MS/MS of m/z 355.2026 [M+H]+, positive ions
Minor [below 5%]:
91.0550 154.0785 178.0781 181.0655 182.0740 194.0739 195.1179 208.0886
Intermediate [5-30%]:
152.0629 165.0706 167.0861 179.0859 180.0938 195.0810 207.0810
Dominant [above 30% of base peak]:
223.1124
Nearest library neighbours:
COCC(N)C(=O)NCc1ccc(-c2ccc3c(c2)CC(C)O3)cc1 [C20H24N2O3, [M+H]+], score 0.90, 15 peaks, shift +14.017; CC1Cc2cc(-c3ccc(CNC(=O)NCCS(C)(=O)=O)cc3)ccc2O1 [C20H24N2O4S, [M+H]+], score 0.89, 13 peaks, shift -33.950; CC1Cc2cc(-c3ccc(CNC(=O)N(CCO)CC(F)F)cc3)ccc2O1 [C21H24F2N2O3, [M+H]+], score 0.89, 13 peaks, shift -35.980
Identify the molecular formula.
C21H26N2O3
PRECURSOR_FORMULA:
C21H27N2O3+
Major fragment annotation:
223.1124 C16H15O+, 195.0810 C14H11O+, 165.0706 C13H9+
Index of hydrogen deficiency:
10
Which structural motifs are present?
alcohol; urea; benzene ring
2D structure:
CC1Cc2cc(-c3ccc(CNC(=O)NCC(C)(C)O)cc3)ccc2O1
Instrument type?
Bruker timsTOF Pro 2
Collision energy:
60 eV
CCS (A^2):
195.8
